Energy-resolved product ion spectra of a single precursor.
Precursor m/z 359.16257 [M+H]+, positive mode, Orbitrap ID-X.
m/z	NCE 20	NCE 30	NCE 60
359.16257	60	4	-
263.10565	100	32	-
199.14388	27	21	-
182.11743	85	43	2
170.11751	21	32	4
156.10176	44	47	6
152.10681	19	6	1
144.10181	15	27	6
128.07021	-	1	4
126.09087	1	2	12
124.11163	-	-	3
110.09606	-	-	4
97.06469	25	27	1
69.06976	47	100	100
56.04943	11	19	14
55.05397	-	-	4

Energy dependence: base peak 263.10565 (C10H19N2O4S+) at low CE -> 69.06976 (C5H9+) at high CE.
Q: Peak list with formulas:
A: 263.10565 C10H19N2O4S+, 152.10681 C9H14NO+, 144.10181 C7H14NO2+, 126.09087 C7H12NO+, 97.06469 C6H9O+, 69.06976 C5H9+, 56.04943 C3H6N+
Q: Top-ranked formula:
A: C16H26N2O5S
Q: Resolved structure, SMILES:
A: N1(S(=O)(=O)C2CN(C(=O)C3CCCC3)C2)CCC(C(=O)O)C1CC
